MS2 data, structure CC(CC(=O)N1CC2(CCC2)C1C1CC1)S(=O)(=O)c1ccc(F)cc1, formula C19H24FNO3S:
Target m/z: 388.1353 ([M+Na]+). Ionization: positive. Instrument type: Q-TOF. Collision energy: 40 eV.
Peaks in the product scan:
388.1368; 195 C19H24FNNaO3S+ / 282.0468; 56 / 280.0418; 999 C11H12FNNaO3S+ / 228.1364; 201 C13H19NNaO+ / 228.1309; 96 / 112.0754; 53 C6H10NO+ / 93.0678; 58 / 82.0306; 58
Collision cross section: 193.2
